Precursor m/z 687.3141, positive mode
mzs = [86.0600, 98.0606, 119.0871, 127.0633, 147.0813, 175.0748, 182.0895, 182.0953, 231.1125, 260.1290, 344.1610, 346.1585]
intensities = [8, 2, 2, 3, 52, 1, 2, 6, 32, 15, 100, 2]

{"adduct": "[2M+H]+", "neutral_mass": "343.1532", "formula": "C18H21N3O4", "precursor_ion": "C36H43N6O8+", "smiles": "Cc1nnc(C2COCCN2C(=O)COc2ccc3c(c2)CCC3)o1", "instrument": "Bruker timsTOF Pro 2", "collision_energy": "stepped 20/40/60 eV", "ccs": "253.7"}
